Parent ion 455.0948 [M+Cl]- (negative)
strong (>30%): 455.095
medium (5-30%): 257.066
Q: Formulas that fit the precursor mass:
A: C25H16F4N2 (+1.0 ppm), C10H20F3N8O5P (+1.8 ppm), C17H26ClF4O3P (+2.3 ppm), C12H26FN4O7PS (+2.4 ppm), C17H24O12 (-3.3 ppm); 104 CHNOPSFCl formulas within 5 ppm
Q: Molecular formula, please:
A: C17H24O12
Q: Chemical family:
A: Organic oxygen compounds > Organooxygen compounds > Carbohydrates and carbohydrate conjugates
Q: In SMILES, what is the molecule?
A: COC(=O)C1=COC(OC2OC(CO)C(O)C(O)C2O)C2C3(C)OC3C(O)C12O
Q: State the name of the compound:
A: Sesamoside
Q: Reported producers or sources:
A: Sesamum angolense, Phlomoides tuberosa and others
Q: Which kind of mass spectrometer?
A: Orbitrap ID-X
Q: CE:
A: NCE 20/30/60 merged
